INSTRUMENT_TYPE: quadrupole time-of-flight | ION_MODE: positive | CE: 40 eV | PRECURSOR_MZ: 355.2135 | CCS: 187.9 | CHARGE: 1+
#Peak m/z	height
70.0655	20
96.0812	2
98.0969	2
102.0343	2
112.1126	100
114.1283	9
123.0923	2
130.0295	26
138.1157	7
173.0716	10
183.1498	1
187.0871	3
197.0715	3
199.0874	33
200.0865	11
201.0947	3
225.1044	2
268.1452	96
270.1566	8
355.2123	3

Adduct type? [M+H]+. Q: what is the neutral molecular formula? C20H26N4O2. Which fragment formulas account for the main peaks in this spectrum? 268.1452 C16H18N3O+, 199.0874 C12H11N2O+, 112.1126 C7H14N+. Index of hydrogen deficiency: 10. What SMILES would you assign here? CC(C)N1CCCC(N2CCN(C(=O)c3ccccc3C#N)CC2)C1=O.
